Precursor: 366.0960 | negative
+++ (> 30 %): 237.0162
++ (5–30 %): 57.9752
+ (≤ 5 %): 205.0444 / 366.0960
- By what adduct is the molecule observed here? [M-H]-
- Suggest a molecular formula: C16H21N3O3S2
- Peak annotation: 237.0162 C10H9N2OS2-
- Total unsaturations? 8
- Report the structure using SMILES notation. c12c3c(sc1nc(SCCCC(=O)NCCO)[nH]c2=O)CCCC3
- MS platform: Orbitrap ID-X
- Energy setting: NCE 45%
